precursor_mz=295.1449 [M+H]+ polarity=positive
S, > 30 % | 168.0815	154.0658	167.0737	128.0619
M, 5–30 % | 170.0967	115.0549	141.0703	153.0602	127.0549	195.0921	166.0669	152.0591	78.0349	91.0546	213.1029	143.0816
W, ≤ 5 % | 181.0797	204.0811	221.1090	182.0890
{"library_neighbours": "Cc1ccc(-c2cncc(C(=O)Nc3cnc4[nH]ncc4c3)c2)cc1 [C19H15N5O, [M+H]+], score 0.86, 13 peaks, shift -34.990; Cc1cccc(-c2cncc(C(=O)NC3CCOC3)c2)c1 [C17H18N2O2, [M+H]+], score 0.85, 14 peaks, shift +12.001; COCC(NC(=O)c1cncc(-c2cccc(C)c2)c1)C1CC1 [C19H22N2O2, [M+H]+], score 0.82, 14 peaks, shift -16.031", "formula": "C18H18N2O2", "fragments": "195.0921 C13H11N2+, 170.0967 C12H12N+, 168.0815 C12H10N+, 167.0737 C12H9N+, 154.0658 C11H8N+", "smiles": "n1cc(C(=O)NC2C3COCC32)cc(-c2cccc(C)c2)c1", "instrument": "Bruker timsTOF Pro 2", "collision_energy": "60 eV", "ccs": "182.5"}
